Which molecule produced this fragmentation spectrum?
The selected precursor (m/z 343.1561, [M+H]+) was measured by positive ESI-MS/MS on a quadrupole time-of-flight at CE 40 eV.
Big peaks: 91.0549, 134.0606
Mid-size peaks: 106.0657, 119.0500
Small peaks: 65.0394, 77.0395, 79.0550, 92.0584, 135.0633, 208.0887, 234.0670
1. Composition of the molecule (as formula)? C21H18N4O
2. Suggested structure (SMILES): N#Cc1ccc(N(Cc2ccccc2)Cc2cccc(C(N)=O)c2)nc1
3. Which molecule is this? 3-{[benzyl(5-cyanopyridin-2-yl)amino]methyl}benzamide
